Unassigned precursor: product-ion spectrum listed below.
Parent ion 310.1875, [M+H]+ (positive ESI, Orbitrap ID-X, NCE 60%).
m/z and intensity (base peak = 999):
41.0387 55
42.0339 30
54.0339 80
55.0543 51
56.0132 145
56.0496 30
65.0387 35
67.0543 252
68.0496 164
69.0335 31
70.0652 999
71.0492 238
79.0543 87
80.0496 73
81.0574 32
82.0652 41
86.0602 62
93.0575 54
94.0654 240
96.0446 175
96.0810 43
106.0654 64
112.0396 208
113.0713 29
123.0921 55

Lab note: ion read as [M+H]+, so M = 310.1875 - 1.0073 = 309.1802 Da.
Q: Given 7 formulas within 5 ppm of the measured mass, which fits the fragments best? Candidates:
C14H23N5O3 +0.4 ppm, 100%
C12H25F2N5S +1.1 ppm, 71%
C9H24ClN9O +3.2 ppm, 70%
C11H24FN5O4 -3.3 ppm, 71%
Unlike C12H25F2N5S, C14H23N5O3 can explain m/z 71.0492, namely as C4H7O+.
C14H23N5O3 was retained as the molecular formula: +0.4 ppm, RDBE 6, best fragment agreement.
Key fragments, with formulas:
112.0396 C5H6NO2+, loss of C9H18N4O
94.0654 C6H8N+, loss of C8H16N4O3
71.0492 C4H7O+, loss of C10H17N5O2
70.0652 C4H8N+, loss of C10H16N4O3; pyrrolinium (proline/pyrrolidine immonium)
67.0543 C5H7+, loss of C9H17N5O3
Fragments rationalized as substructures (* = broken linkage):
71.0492 *CCOCC*
70.0652 *C1CCN(*)C1
Confirmed: COCc1cn(C2CCN(C(=O)NC3CCOCC3)C2)nn1 (C14H23N5O3).
